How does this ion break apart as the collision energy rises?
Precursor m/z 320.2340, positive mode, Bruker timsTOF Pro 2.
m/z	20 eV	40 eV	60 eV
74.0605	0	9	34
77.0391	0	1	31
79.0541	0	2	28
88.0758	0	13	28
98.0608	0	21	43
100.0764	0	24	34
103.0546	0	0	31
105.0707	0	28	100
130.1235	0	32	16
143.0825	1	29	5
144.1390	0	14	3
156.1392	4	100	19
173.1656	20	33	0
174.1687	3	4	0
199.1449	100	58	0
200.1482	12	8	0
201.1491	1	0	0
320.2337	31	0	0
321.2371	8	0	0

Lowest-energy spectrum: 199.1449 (C10H19N2O2+) on top. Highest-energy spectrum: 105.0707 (C8H9+) on top.
- By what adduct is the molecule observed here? [M+H]+
- Fragment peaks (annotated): 199.1449 C10H19N2O2+; 173.1656 C9H21N2O+; 156.1392 C9H18NO+; 144.1390 C8H18NO+; 143.0825 C6H11N2O2+; 130.1235 C7H16NO+; 105.0707 C8H9+; 103.0546 C8H7+
- Elemental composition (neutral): C18H29N3O2
- Translate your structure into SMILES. C(CNC(=O)NCC1CN(CC(C)C)CCO1)c1ccccc1
